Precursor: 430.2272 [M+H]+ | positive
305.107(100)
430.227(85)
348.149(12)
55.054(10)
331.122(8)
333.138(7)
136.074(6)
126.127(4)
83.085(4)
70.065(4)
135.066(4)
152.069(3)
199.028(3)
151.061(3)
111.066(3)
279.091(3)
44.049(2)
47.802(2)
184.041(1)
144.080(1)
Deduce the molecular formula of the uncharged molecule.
C22H31N5O2S
Annotated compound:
2-(4-CYCLOHEXYLPIPERAZIN-1-YL)-5-(3,4-DIMETHYLBENZENESULFONYL)PYRIMIDIN-4-AMINE
Propose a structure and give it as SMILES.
Cc1ccc(S(=O)(=O)c2cnc(N3CCN(C4CCCCC4)CC3)nc2N)cc1C
Instrument:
Orbitrap ID-X
Energy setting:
stepped or merged NCE 20/45/60
